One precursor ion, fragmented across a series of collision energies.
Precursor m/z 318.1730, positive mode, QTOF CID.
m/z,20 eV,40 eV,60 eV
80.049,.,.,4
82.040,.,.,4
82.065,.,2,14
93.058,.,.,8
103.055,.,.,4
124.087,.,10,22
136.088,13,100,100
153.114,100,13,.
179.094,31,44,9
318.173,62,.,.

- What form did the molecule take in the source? [M+H]+
- Fragmentation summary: 179.094 C8H11N4O+, 153.114 C7H13N4+, 124.087 C6H10N3+
- Identify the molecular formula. C16H20FN5O
- Deduced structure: C1CCn2c(nnc2CNC(=O)NCCc2cccc(F)c2)C1
